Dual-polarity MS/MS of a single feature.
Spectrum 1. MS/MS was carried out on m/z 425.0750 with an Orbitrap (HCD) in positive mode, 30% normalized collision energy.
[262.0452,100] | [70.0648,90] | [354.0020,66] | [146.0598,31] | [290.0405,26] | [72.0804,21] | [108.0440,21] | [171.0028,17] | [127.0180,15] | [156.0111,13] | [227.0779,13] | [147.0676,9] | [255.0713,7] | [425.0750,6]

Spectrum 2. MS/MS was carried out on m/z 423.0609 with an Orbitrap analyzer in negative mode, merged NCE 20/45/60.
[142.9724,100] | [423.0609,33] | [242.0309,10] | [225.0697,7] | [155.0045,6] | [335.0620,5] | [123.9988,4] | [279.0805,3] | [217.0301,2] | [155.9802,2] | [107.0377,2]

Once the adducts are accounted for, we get 424.0677 from 425.0750 as [M+H]+; 424.0682 from 423.0609 as [M-H]-.
FORMULA	C19H21ClN2O3S2
FRAGMENTS	from the [M+H]+ precursor, 354.0020 C15H13ClNO3S2+, 290.0405 C15H13ClNOS+, 262.0452 C14H13ClNS+, 146.0598 C9H8NO+, 70.0648 C4H8N+
SMILES	CC(Sc1ccc(Cl)cc1)C(=O)Nc1ccc(S(=O)(=O)N2CCCC2)cc1
